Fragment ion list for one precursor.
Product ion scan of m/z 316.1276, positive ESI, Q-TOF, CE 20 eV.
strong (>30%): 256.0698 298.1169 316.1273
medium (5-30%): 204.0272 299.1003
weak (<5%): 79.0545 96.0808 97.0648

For [M+H]+ the neutral molecule weighs 316.1276 - 1.0073 = 315.1203.
Formula: C14H16F3N3O2, +2.7 ppm, RDBE 7 (one of 43 candidates at 10 ppm).
Given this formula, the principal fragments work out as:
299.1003 C14H14F3N2O2+, loss of ammonia (H3N)
298.1169 C14H15F3N3O+, loss of water (H2O)
256.0698 C11H9F3N3O+, loss of C3H8O
204.0272 C8H5F3NO2+, loss of C6H12N2
Hence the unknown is C(n1cccc(C(=O)N2CC3CCC3(N)C2)c1=O)C(F)(F)F, corresponding to C14H16F3N3O2.
